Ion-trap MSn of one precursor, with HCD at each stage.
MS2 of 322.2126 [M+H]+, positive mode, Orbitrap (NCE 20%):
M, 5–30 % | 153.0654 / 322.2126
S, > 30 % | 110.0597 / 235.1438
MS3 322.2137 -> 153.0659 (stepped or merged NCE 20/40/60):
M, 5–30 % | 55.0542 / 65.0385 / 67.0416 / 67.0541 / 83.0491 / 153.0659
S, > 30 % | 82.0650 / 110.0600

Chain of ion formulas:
C17H28N3O3+ -(C10H19NO)-> C7H9N2O2+
Neutral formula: C17H27N3O3
Give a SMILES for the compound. O=C(NCC(c1ccco1)N1CCOCC1)NC1CCCCC1
